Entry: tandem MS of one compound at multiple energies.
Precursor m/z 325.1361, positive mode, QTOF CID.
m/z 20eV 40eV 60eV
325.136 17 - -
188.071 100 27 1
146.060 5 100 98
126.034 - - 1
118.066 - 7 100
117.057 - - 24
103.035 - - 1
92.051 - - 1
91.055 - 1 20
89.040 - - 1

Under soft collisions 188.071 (C11H10NO2+) leads; under hard collisions 118.066 (C8H8N+) leads.
Ionized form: [M+H]+. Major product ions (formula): 188.071 C11H10NO2+, 146.060 C9H8NO+, 118.066 C8H8N+, 117.057 C8H7N+, 91.055 C4H8FO+. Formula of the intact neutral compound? C16H18F2N2O3. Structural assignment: CC(=O)N1CCc2cc(C(=O)N3CC(F)(F)CC3CO)ccc21.
